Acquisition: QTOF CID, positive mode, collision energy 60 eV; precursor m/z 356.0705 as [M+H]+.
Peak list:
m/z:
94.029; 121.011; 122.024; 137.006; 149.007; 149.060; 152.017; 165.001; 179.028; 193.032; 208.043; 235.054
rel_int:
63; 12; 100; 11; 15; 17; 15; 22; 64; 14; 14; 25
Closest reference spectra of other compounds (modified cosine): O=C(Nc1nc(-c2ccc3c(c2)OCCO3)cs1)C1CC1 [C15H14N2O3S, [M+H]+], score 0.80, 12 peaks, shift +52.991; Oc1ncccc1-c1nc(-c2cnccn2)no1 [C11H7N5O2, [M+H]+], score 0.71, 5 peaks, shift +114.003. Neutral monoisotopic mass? 355.0627. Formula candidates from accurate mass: C17H13N3O4S (+1.5 ppm), C20H9F4NO (+3.4 ppm), C13H12F2N5O3P (-3.8 ppm), C20H15ClFNS (+9.7 ppm); 118 CHNOPSFCl formulas within 10 ppm. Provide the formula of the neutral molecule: C17H13N3O4S. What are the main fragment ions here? 235.054 C11H11N2O2S+, 179.028 C8H7N2OS+, 122.024 C6H4NO2+, 94.029 C5H4NO+. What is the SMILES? O=C(Nc1nc(-c2ccc3c(c2)OCCO3)cs1)c1ccc(=O)[nH]c1.
